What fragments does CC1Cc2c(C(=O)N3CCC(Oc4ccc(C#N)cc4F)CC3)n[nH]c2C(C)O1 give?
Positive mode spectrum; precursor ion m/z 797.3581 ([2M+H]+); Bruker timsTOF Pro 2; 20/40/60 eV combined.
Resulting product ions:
**30-100%** 399.183 [C21H24FN4O3+]
**5-30%** 179.082
**0-5%** 262.155 [C14H20N3O2+]
